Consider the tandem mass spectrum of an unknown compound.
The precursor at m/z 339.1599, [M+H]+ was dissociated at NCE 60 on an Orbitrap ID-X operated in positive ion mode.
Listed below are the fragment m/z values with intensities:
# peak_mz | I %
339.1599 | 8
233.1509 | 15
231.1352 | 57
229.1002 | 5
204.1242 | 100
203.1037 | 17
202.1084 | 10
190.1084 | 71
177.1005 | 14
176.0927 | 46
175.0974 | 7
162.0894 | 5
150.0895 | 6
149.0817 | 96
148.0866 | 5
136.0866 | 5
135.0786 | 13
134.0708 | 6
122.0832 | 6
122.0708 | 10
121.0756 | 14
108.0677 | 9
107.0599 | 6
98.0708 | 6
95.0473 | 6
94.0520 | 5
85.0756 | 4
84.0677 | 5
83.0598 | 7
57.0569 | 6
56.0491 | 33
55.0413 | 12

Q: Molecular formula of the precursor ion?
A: C14H23N6O2S+
Q: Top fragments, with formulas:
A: 204.1242 C10H14N5+; 190.1084 C9H12N5+; 149.0817 C7H9N4+
Q: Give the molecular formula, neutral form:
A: C14H22N6O2S
Q: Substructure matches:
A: aniline nitrogen, sulfonamide, piperazine
Q: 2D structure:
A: CCCS(=O)(=O)N1CCN(c2ccc3nnc(CC)n3n2)CC1
